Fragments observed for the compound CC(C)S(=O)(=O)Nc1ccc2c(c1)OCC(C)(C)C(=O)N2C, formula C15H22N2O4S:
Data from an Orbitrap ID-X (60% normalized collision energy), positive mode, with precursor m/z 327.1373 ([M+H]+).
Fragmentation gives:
MAJOR (> 30 %)	135.055	136.063	150.079
MODERATE (5–30 %)	151.086	149.071	132.068	105.057	257.096	121.076
MINOR (≤ 5 %)	133.076	131.060	108.068	137.071	219.113	106.065	163.086
